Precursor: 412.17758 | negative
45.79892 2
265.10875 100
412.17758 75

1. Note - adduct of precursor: [M-H]-
2. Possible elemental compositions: C24H23N5O2 (-0.8 ppm), C18H29Cl2N7 (-3.1 ppm), C18H34Cl2FN3S (+3.4 ppm), C17H28FN7S2 (+4.1 ppm), C17H28N5O5P (+5.0 ppm); 47 CHNOPSFCl formulas within 5 ppm
3. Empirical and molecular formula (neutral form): C24H23N5O2
4. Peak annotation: 265.10875 C15H13N4O-
5. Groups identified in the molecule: urea, benzene ring, pyrazole, pyrimidine
6. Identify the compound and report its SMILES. CCc1cccc(NC(=O)N2CCc3nc4cc(-c5ccccc5)[nH]n4c(=O)c3C2)c1
7. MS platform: Orbitrap ID-X
8. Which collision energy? NCE 20
